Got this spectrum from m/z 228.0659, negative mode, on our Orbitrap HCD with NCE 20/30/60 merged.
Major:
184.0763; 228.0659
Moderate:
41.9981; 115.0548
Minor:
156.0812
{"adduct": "[M-H]-", "formula": "C13H11NO3", "fragments": "184.0763 C12H10NO-; 41.9981 CNO-", "diagnostic_ions": "41.9981 = cyanate", "groups": "carboxylic acid; benzene ring; pyridine", "smiles": "Cc1cccc(-c2ccc(C(=O)O)c(=O)[nH]2)c1"}
